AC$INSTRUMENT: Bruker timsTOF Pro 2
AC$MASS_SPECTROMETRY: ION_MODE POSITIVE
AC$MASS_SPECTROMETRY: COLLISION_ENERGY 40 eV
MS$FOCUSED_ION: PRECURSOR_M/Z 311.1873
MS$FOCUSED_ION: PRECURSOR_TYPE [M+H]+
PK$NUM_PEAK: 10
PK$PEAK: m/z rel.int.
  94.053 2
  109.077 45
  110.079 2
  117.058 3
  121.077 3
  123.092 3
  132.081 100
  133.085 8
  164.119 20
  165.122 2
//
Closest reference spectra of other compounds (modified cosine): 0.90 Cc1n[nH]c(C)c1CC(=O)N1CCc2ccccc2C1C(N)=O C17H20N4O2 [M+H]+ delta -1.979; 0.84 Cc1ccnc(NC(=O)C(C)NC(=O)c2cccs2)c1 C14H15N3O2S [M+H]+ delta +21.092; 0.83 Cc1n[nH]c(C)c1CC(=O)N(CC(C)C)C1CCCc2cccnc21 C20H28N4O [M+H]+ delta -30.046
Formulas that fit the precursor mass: C18H22N4O (+2.1 ppm), C17H26O5 (+6.4 ppm), C13H28FN2O3P (-6.9 ppm); 24 CHNOPSFCl formulas within 10 ppm
Provide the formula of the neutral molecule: C18H22N4O
Key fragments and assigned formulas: 164.119 C9H14N3+; 132.081 C9H10N+; 121.077 C7H9N2+; 109.077 C6H9N2+
2D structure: CC(C(=O)N1CCc2ccccc21)N1CCc2c(ncn2C)C1
